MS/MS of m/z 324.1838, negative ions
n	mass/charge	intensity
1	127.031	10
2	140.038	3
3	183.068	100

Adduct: [M-H]-
Candidate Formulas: C18H23N5O (+2.5 ppm), C14H28FNO6 (+3.1 ppm), C13H29FN3O3P (-6.1 ppm), C14H29ClFN3O2 (-6.6 ppm), C15H29F2NO2S (+7.3 ppm); 21 CHNOPSFCl formulas within 10 ppm
Formula: C18H23N5O
Precursor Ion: C18H22N5O-
Smiles: c1ccc(-c2nnc(C)n2C(C)C(=O)NC(C)(C)CC)cc1C#N
Name: 2-[3-(3-cyanophenyl)-5-methyl-4H-1,2,4-triazol-4-yl]-N-(2-methylbutan-2-yl)propanamide
Instrument: Bruker timsTOF Pro 2
Collision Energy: 40 eV
Ccs: 186.1
